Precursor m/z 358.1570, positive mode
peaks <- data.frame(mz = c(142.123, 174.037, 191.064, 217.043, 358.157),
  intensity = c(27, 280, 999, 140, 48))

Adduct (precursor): [M+H]+. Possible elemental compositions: C12H26ClFN5O2P (+0.2 ppm), C9H21F2N9O2S (-2.7 ppm), C9H18F3N9O3 (+3.5 ppm), C19H23N3O2S (-3.8 ppm), C10H25FN7O2PS (-4.2 ppm); 35 CHNOPSFCl formulas within 5 ppm. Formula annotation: C19H23N3O2S. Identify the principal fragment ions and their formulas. 217.043 C11H9N2OS+; 191.064 C10H11N2S+; 174.037 C10H8NS+. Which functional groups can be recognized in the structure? urea; benzene ring; thiazole. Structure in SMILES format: O=C(NCc1csc(-c2ccccc2)n1)NC1CCCC2OCCC12. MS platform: Orbitrap ID-X. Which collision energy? NCE 20.
